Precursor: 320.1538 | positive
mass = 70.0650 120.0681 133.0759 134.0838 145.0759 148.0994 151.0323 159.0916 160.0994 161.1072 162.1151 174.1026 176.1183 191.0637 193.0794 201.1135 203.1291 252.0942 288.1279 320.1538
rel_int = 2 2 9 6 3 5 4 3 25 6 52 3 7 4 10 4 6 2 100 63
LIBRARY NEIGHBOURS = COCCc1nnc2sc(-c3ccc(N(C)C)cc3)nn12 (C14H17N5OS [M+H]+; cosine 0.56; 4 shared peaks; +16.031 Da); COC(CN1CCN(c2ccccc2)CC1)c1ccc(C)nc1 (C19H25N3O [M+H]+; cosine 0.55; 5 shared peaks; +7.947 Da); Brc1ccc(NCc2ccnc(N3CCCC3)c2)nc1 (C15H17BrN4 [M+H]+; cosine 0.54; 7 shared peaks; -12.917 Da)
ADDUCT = [M+H]+
FORMULA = C15H21N5OS
PRECURSOR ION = C15H22N5OS+
NEUTRAL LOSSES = CH4O (methanol) to 288.1279
SMILES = COC(C)c1nsc(NCc2ccnc(N3CCCC3)c2)n1
INSTRUMENT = Orbitrap ID-X
COLLISION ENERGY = NCE 20/30/60 merged
